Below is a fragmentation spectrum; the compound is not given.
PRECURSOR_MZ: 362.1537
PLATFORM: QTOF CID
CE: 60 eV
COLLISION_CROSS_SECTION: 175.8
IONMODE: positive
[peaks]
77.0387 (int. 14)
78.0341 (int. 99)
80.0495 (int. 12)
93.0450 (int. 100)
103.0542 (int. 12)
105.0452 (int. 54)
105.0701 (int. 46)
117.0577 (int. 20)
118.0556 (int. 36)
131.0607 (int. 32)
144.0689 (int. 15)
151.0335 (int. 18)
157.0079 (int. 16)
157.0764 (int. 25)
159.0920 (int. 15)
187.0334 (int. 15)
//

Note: [M+H]+ assumed; M = 362.1537 - 1.0073 = 361.1464 Da.
At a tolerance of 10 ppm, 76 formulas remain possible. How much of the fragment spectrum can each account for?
C18H23N3O3S +1.1 ppm, 100%
C18H21ClFN5 -1.5 ppm, 97%
C14H22F2N5O2P -4.1 ppm, 100%
Tied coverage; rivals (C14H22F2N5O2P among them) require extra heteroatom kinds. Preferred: C18H23N3O3S, +1.1 ppm, RDBE 9.
Annotated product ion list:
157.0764 C10H9N2+, loss of C8H15NO3S
157.0079 C5H5N2O2S+, loss of C13H19NO
151.0335 C7H7N2S+, loss of C11H17NO3
131.0607 C8H7N2+, loss of C10H17NO3S
117.0577 C8H7N+, loss of C10H17N2O3S
105.0701 C8H9+, loss of C10H15N3O3S
105.0452 C6H5N2+, loss of C12H19NO3S
93.0450 C5H5N2+, loss of C13H19NO3S
78.0341 C5H4N+, loss of C13H20N2O3S
Portions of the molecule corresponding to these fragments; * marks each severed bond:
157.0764 *c1cccnc1N1CCC(*)CC1
157.0079 *c1ncccc1S(N)(=O)=O
105.0701 *CCc1ccccc1
78.0341 *c1cccnc1*
Annotation: c1ccccc1CCOC1CCN(c2ncccc2S(N)(=O)=O)CC1, C18H23N3O3S
